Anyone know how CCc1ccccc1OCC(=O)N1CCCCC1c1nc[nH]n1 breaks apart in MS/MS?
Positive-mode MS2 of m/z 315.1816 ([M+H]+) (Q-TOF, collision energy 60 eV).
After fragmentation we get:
peaks = {70.041: (8, "C2H4N3+"), 77.039: (66, "C6H5+"), 79.055: (57, "C6H7+"), 82.040: (8, "C3H4N3+"), 83.049: (10, "C5H7O+"), 84.082: (69, "C5H10N+"), 91.055: (16, "C7H7+"), 96.056: (36, "C4H6N3+"), 103.055: (64, "C8H7+"), 105.071: (100, "C8H9+"), 108.056: (26, "C5H6N3+"), 120.057: (31, "C6H6N3+"), 122.072: (25, "C6H8N3+"), 123.068: (40, "C5H7N4+"), 134.072: (14, "C7H8N3+"), 135.081: (26, "C9H11O+"), 136.088: (43, "C7H10N3+"), 151.099: (26, "C7H11N4+"), 172.076: (9, "C11H10NO+")}
Collision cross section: 176.2
